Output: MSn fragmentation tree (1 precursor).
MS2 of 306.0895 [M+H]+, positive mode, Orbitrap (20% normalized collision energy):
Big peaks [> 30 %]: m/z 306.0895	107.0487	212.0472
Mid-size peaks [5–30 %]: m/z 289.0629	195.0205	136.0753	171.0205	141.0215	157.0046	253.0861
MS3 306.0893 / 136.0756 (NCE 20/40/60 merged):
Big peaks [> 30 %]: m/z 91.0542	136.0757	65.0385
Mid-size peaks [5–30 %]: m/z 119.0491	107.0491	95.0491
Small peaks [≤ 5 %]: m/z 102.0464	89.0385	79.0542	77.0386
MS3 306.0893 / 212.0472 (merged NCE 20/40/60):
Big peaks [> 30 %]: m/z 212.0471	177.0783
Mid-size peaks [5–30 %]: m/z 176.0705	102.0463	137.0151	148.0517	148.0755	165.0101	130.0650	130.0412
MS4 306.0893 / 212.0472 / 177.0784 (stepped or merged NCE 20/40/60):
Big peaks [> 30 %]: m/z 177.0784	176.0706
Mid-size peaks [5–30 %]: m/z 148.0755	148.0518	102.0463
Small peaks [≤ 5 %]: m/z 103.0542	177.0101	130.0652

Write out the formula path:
C16H17ClNO3+, minus C8H7ClO2 gives C8H10NO+
C16H17ClNO3+, minus C6H6O gives C10H11ClNO2+, minus Cl gives C10H11NO2+
{"formula": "C16H16ClNO3", "name": "fenoldopam", "smiles": "Oc1ccc(C2CNCCc3c2cc(O)c(O)c3Cl)cc1"}
